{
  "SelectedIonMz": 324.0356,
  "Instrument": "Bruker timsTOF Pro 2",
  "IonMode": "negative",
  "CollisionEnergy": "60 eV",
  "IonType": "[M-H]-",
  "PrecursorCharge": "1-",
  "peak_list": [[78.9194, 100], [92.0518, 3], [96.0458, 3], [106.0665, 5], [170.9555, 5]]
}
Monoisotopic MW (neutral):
325.0426
Which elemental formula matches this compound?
C13H16BrN3O2
What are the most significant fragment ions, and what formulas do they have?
170.9555 C5H4BrN2-; 106.0665 C7H8N-; 78.9194 Br-
Fingerprint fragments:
78.9194 = bromide
Which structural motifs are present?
urea; pyridine; aryl bromide
Connectivity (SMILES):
O=C(Nc1cncc(Br)c1)N1CCOCC2(CC2)C1
